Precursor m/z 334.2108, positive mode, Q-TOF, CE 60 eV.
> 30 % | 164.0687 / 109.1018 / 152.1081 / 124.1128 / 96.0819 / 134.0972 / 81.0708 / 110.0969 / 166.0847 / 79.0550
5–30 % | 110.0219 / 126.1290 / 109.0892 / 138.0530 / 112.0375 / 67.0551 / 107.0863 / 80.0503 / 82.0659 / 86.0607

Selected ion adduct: [M+H]+
Mass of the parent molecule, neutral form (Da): 333.2028
Can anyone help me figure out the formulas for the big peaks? 164.0687 C7H9F3N+, 152.1081 C9H14NO+, 124.1128 C8H14N+, 109.1018 C8H13+, 96.0819 C6H10N+
What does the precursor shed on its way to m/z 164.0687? C9H18N2O
Elemental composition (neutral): C16H26F3N3O
How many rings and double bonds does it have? 4
Functional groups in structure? tertiary amine; urea; piperidine; pyrrolidine; trifluoromethyl
Structure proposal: O=C(NCC1CCN(CC(F)(F)F)C1)N1CCCC2CCCC21
Q: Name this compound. N-{[1-(2,2,2-trifluoroethyl)pyrrolidin-3-yl]methyl}-octahydro-1H-cyclopenta[b]pyridine-1-carboxamide
